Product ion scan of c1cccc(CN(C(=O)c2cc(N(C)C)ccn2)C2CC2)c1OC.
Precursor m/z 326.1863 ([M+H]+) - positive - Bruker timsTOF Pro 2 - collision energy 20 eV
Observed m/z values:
dominant (> 30 %)	121.0652 [C8H9O+] 326.1865 [C19H24N3O2+]
intermediate (5–30 %)	91.0544 [C7H7+] 185.0715 [C11H9N2O+]
minor (≤ 5 %)	93.0703 [C7H9+]
Ion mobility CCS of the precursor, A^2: 177.3
